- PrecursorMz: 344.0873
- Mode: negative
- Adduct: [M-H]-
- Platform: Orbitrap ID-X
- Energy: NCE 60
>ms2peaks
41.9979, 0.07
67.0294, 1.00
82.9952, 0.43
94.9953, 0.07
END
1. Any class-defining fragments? 41.9979 = cyanate
2. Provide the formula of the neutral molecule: C17H16FN3O2S
3. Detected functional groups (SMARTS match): amide, methoxy, benzene ring, thiophene, pyrazole, aryl fluoride
4. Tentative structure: COc1ccc(C(=O)NCC(c2cccs2)n2cccn2)cc1F
